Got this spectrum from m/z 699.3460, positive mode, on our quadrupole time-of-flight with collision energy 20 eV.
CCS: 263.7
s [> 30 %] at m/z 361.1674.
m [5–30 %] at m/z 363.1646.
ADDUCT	[2M+Na]+
FORMULA	C16H26N4O2S
